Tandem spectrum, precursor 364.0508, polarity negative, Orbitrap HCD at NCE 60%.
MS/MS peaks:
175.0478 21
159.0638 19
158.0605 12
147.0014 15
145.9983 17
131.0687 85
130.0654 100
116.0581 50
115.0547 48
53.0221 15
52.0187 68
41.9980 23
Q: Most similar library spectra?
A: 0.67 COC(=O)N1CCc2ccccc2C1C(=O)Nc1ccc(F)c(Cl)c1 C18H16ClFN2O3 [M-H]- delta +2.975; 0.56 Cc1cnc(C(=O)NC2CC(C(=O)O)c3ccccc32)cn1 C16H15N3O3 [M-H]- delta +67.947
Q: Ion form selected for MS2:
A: [M+Cl]-
Q: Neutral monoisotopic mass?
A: 329.0810
Q: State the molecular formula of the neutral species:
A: C14H14F3N3OS
Q: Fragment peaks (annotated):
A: 52.0187 C3H2N-, 41.9980 CNO-
Q: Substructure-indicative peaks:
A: 41.9980 = cyanate
Q: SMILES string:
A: O=C(NCCn1nc(C(F)(F)F)cc1C1CC1)c1ccsc1
